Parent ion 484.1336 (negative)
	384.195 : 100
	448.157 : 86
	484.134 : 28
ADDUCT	[M+Cl]-
CANDIDATE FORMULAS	C14H24F5N7O2S (+2.1 ppm), C27H20FN5O (-2.2 ppm), C21H27N3O6S (+4.8 ppm); 98 CHNOPSFCl formulas within 5 ppm
FORMULA	C21H27N3O6S
NEUTRAL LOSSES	ClH (hydrogen chloride) to 448.157
SMILES	CCOc1cc(C(=O)Nc2ccc3c(c2)N(C)S(=O)(=O)N3C)cc(OCC)c1OCC
INSTRUMENT	Orbitrap ID-X
COLLISION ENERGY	NCE 15%
